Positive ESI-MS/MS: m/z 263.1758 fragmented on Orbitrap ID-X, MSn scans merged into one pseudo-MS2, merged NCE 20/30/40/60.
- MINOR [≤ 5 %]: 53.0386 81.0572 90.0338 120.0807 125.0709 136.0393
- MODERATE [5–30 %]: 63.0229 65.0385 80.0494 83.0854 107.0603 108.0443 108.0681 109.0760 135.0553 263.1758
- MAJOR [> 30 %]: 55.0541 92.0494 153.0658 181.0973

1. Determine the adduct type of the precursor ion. [M+H]+
2. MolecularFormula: C15H22N2O2
3. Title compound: Ferrostatin-1
4. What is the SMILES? CCOC(=O)c1ccc(NC2CCCCC2)c(N)c1
